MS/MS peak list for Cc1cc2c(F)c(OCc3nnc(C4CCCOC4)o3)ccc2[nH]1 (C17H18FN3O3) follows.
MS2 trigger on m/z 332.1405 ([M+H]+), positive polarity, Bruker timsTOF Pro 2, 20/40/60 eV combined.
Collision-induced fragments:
strong (>30%): 164.051 [C9H7FNO+] 165.059 [C9H8FNO+] 168.090 [C8H12N2O2+] 178.067 [C10H9FNO+] 332.142 [C17H19FN3O3+]
medium (5-30%): 85.065 [C5H9O+] 136.056 [C8H7FN+] 200.082 [C11H10N3O+] 203.062 312.135 [C17H18N3O3+]
weak (<5%): 130.066 185.071
CCS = 177.8
